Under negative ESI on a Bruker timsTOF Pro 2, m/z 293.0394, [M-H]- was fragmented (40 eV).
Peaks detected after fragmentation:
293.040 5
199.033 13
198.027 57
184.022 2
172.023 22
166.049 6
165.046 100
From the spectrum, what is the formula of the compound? C16H10N2O2S. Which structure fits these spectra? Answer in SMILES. N#Cc1cc(-c2ccccc2)sc1NC(=O)c1ccoc1.
